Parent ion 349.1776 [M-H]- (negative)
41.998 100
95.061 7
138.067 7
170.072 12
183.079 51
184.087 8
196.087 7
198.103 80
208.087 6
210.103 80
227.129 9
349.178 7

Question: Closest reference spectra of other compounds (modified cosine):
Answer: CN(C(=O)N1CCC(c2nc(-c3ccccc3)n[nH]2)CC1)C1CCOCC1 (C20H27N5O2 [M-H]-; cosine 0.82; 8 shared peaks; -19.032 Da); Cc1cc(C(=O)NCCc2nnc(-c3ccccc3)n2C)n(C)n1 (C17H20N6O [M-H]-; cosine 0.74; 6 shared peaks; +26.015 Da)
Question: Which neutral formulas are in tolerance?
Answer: C19H22N6O (-1.8 ppm), C14H22F4N6 (+1.9 ppm), C13H27ClF4N4 (-3.3 ppm), C12H27N6O4P (+5.0 ppm); 20 CHNOPSFCl formulas within 5 ppm
Question: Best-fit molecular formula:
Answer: C19H22N6O
Question: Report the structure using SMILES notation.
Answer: Cc1cc(C(=O)N2CCC(c3nc(-c4ccccc4)n[nH]3)CC2)nn1C
Question: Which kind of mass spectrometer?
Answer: Orbitrap ID-X
Question: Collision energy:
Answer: NCE 60
